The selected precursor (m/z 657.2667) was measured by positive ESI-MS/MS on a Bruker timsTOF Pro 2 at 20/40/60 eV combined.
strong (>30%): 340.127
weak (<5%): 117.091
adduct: [2M+Na]+
formula: C16H19N3O4
fragments: 340.127 C16H19N3NaO4+
smiles: COC(=O)c1n[nH]c2ccc(NC(=O)COC3CCCC3)cc12
